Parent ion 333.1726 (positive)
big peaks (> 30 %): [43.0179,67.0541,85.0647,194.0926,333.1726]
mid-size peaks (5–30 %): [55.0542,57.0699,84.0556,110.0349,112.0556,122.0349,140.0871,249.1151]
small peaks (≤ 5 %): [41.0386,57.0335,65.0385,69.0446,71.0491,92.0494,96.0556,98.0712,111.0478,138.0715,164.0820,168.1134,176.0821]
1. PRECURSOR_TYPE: [M+H]+
2. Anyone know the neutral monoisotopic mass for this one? 332.1649
3. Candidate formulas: C19H25ClN2O (-0.7 ppm), C8H23F2N8O2P (+1.1 ppm), C17H21FN4O2 (+1.4 ppm), C15H26FN2O3P (-3.6 ppm), C20H20N4O (+4.9 ppm); 18 CHNOPSFCl formulas within 5 ppm
4. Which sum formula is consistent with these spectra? C17H21FN4O2
5. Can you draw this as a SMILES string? CCc1ccc(NC(=O)Nc2cnn(CC3CCCO3)c2)cc1F
6. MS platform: Orbitrap ID-X
7. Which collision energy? merged NCE 20/30/45/60
